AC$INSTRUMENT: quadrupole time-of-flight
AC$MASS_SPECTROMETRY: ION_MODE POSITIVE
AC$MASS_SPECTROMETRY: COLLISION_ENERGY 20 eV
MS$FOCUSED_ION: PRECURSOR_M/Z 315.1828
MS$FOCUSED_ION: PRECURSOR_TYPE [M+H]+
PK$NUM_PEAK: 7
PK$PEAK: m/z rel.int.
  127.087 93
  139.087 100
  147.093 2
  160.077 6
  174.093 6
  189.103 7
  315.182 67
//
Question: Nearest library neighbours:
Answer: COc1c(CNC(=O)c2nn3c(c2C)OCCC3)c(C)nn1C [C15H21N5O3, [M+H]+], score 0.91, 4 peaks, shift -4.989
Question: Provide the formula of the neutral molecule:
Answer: C17H22N4O2
Question: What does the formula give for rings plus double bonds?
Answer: 9
Question: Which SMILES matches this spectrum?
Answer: COc1c(CNC2CC(=O)N(c3ccccc3)C2)c(C)nn1C
Question: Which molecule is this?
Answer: 4-{[(5-methoxy-1,3-dimethyl-1H-pyrazol-4-yl)methyl]amino}-1-phenylpyrrolidin-2-one
